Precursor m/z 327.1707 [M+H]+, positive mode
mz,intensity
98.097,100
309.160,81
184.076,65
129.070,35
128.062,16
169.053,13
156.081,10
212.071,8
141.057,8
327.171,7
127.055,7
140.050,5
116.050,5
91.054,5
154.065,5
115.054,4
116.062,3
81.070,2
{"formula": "C19H22N2O3", "fragments": "309.160 C19H21N2O2+; 184.076 C12H10NO+; 169.053 C11H7NO+; 156.081 C11H10N+; 98.097 C6H12N+", "neutral_losses": "H2O (water) to 309.160", "rdbe": "10", "smiles": "Cc1cccc(Oc2ccc(C(=O)N3CCCCC3CO)nc2)c1", "instrument": "Bruker timsTOF Pro 2", "collision_energy": "stepped 20/40/60 eV", "ccs": "184.1"}
